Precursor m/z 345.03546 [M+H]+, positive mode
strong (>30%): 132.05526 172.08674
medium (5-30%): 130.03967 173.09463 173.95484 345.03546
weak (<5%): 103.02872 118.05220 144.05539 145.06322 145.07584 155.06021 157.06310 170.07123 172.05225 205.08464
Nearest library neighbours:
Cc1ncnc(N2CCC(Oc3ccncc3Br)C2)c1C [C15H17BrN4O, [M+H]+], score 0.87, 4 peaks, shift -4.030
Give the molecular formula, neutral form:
C15H13BrN4O
Exercise: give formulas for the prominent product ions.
173.95484 C5H5BrNO+, 173.09463 C10H11N3+, 172.08674 C10H10N3+, 145.06322 C8H7N3+, 132.05526 C7H6N3+, 130.03967 C7H4N3+
Deduced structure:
n1ccc(N2CCC(Oc3ccncc3Br)C2)cc1C#N
Instrument:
Orbitrap ID-X
Which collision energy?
45% (normalized)
